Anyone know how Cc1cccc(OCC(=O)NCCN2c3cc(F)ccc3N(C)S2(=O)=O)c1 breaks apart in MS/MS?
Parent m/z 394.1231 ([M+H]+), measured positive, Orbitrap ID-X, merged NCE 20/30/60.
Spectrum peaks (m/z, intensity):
85.0518|10.5 C4H7NO+, 121.0645|10.3 C8H9O+, 145.0757|11.2 C9H9N2+, 151.0663|27.3 C8H8FN2+, 164.0741|9.4, 165.0821|100.0 C9H10FN2+, 192.1019|13.7 C11H14NO2+, 330.1611|10.3 C18H21FN3O2+
